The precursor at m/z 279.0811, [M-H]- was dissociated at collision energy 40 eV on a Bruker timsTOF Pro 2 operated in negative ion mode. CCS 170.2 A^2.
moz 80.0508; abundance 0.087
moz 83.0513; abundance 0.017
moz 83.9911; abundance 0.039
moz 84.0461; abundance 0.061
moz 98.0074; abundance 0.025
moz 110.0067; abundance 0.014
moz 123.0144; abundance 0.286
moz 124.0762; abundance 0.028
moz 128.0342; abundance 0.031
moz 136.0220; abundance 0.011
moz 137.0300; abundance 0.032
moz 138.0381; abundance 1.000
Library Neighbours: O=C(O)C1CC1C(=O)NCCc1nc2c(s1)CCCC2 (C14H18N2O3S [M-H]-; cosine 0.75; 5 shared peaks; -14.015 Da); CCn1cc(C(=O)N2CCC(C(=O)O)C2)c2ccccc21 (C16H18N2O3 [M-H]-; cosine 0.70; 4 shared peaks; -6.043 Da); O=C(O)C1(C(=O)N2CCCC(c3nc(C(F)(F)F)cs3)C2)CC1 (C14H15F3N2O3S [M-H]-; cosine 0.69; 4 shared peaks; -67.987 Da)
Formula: C13H16N2O3S
Precursor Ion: C13H15N2O3S-
Smiles: C1C(c2nccs2)CCCN1C(=O)C1CC1C(=O)O
Name: 2-[3-(1,3-thiazol-2-yl)piperidine-1-carbonyl]cyclopropane-1-carboxylic acid
